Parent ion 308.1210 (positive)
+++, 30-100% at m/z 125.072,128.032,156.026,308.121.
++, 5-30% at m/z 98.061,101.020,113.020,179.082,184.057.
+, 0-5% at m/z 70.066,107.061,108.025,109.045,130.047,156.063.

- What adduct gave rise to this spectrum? [M+H]+
- Molecular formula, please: C15H15F2N3O2
- What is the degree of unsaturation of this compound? 9
- Propose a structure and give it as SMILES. Cc1ncn(CCC(=O)Nc2cc(F)cc(F)c2)c(=O)c1C
- MS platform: Bruker timsTOF Pro 2
- Energy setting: 20/40/60 eV combined
- CCS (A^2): 174.3
